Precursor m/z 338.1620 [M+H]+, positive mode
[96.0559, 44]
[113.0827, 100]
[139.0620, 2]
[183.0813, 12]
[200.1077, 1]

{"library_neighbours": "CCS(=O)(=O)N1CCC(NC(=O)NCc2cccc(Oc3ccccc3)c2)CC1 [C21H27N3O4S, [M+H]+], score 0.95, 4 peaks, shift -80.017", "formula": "C18H19N5O2", "precursor_ion": "C18H20N5O2+", "fragments": "183.0813 C13H11O+, 113.0827 C4H9N4+, 96.0559 C4H6N3+", "smiles": "CC(NC(=O)NCc1cccc(Oc2ccccc2)c1)c1nc[nH]n1", "instrument": "Bruker timsTOF Pro 2", "collision_energy": "20 eV", "ccs": "180.3"}
